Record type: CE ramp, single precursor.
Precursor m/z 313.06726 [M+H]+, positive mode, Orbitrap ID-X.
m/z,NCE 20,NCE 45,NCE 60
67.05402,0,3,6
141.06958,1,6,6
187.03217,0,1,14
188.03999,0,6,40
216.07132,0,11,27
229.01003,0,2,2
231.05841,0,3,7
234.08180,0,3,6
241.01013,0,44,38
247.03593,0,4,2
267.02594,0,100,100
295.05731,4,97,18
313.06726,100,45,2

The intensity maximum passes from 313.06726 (C13H17N2O3S2+) at low energy to 267.02594 (C11H11N2O2S2+) at high energy.
1. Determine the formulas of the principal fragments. 295.05731 C13H15N2O2S2+; 267.02594 C11H11N2O2S2+; 241.01013 C9H9N2O2S2+; 216.07132 C12H12N2S+; 187.03217 C10H7N2S+
2. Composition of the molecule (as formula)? C13H16N2O3S2
3. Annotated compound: 1-(4-methanesulfonyl-1,3-benzothiazol-2-yl)piperidin-3-ol
4. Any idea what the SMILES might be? CS(=O)(=O)c1cccc2sc(N3CCCC(O)C3)nc12
